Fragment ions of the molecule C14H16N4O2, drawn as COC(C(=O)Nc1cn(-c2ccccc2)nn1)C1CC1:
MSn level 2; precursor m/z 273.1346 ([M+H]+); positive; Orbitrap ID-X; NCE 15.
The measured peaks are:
85.0648;0.04 [C5H9O+], 104.0495;0.11, 159.0554;0.04, 170.0966;0.02, 184.0634;0.05, 185.1075;0.04, 187.0616;0.21 [C9H7N4O+], 213.1131;0.08 [C12H13N4+], 241.1086;1.00 [C13H13N4O+], 273.1348;0.26 [C14H17N4O2+]
